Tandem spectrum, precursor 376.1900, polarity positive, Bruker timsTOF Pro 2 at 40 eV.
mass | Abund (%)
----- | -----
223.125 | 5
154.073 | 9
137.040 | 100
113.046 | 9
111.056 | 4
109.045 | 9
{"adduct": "[M+H]+", "formula": "C17H22FN7O2", "precursor_ion": "C17H23FN7O2+", "fragments": "223.125 C12H16FN2O+; 137.040 C8H6FO+; 111.056 C5H7N2O+; 109.045 C7H6F+", "groups": "amide; urea; benzene ring; piperazine; aryl fluoride", "smiles": "Cc1ccc(C(=O)N2CCN(C(=O)NC(C)c3nnnn3C)CC2)cc1F", "name": "4-(3-fluoro-4-methylbenzoyl)-N-[1-(1-methyl-1H-1,2,3,4-tetrazol-5-yl)ethyl]piperazine-1-carboxamide"}
